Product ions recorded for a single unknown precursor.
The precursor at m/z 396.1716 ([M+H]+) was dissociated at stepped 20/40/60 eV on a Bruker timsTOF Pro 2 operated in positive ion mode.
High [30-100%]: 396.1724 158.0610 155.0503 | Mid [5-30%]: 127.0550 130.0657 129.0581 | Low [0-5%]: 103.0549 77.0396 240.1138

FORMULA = C25H21N3O2
SMILES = O=C(c1cccc2ccccc12)N1CCN(C(=O)c2cccc3ncccc23)CC1
